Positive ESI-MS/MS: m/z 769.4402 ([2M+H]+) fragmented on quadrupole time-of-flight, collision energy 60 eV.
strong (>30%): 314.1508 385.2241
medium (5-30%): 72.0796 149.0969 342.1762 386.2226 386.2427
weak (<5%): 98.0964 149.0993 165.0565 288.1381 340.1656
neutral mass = 384.2161
formula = C21H28N4O3
fragments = 385.2241 C21H29N4O3+, 314.1508 C17H20N3O3+, 72.0796 C4H10N+
smiles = CCN1CCN(c2cc(CNC(=O)c3ccc(OC)cc3OC)ccn2)CC1
